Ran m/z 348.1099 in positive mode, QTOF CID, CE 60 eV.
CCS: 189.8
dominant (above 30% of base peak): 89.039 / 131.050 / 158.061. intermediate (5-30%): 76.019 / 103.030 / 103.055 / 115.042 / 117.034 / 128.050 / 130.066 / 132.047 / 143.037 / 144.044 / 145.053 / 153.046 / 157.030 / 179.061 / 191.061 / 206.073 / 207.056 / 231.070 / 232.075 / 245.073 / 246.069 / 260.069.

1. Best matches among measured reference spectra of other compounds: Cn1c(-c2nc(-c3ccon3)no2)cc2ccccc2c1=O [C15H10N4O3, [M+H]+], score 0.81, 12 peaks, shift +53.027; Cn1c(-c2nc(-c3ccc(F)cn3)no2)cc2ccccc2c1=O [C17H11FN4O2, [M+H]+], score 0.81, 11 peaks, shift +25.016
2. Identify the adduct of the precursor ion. [M+H]+
3. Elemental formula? C18H13N5O3
4. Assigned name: 5-[5-(2-methyl-1-oxo-1,2-dihydroisoquinolin-3-yl)-1,2,4-oxadiazol-3-yl]pyridine-2-carboxamide
5. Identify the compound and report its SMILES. Cn1c(-c2nc(-c3ccc(C(N)=O)nc3)no2)cc2ccccc2c1=O
